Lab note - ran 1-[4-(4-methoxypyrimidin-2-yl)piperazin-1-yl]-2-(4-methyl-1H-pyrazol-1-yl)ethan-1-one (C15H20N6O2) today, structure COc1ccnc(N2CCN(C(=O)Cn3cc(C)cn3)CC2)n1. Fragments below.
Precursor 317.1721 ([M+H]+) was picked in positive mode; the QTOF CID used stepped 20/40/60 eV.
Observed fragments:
S > 30 %: 95.061 [C5H7N2+], 152.082 [C7H10N3O+], 195.125 [C9H15N4O+], 317.173 [C15H21N6O2+]. M 5–30 %: 109.040 [C5H5N2O+], 123.056 [C6H7N2O+], 166.098 [C8H12N3O+], 178.098 [C9H12N3O+].
